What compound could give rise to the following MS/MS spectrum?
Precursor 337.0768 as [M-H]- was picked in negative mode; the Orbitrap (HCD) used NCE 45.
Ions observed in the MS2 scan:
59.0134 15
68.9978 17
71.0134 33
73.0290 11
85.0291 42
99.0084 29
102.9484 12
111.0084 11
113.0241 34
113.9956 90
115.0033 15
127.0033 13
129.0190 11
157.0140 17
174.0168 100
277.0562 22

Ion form [M-H]-; neutral M computed as 337.0768 + 1.0073 = 338.0841.
My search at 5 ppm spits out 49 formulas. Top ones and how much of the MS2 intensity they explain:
C11H13F3N4O5 +0.8 ppm, 97%
C13H17ClF2N2O4 -1.2 ppm, 76%
C13H19FO7S +1.6 ppm, 93%
C12H18O11 -2.5 ppm, 97%
Coverage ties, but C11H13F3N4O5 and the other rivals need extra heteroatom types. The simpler C12H18O11 is right (-2.5 ppm; RDBE 4).
Fragment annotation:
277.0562 C10H13O9-, loss of C2H4O2
174.0168 C6H6O6-, loss of C6H11O5
113.9956 C4H2O4-, loss of C8H15O7
113.0241 C5H5O3-, loss of C7H12O8; hexuronic-acid or hexose ring fragment
99.0084 C4H3O3-, loss of C8H14O8
85.0291 C4H5O2-, loss of C8H12O9
71.0134 C3H3O2-, loss of C9H14O9
Assign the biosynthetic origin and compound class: Carbohydrates > Saccharides
Detected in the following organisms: Lycium barbarum
Identity: ascorbyl glucoside, C12H18O11, structure O=C1OC(C(O)CO)C(O)=C1OC1OC(CO)C(O)C(O)C1O.
